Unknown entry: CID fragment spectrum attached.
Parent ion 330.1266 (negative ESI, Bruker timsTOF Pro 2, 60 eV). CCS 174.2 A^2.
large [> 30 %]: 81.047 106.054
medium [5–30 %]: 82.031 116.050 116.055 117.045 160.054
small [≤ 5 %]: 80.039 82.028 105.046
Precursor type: [M-H]-. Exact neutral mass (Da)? 331.1332. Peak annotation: 117.045 C7H5N2-, 116.050 C8H6N-, 106.054 C6H6N2-. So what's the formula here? C17H18FN3O3. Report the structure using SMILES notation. Cn1ccnc1C1C(C(=O)O)CC(=O)N1CCc1ccccc1F.
